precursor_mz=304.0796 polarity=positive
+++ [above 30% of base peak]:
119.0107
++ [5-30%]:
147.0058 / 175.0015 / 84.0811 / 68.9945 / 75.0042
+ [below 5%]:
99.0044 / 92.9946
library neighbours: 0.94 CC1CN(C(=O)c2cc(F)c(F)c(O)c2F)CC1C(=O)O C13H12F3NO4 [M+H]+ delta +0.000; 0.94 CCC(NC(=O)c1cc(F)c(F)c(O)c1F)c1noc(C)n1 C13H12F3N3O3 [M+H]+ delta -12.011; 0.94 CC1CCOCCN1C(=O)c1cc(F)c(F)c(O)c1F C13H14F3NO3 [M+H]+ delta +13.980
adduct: [M+H]+
formula: C13H12F3NO4
fragments: 147.0058 C6H2F3O+, 119.0107 C5H2F3+, 84.0811 C5H10N+
smiles: O=C(O)C1CCCCN1C(=O)c1cc(F)c(F)c(O)c1F
name: 1-(2,4,5-trifluoro-3-hydroxybenzoyl)piperidine-2-carboxylic acid
instrument: Bruker timsTOF Pro 2
collision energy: 60 eV
ccs: 160.5
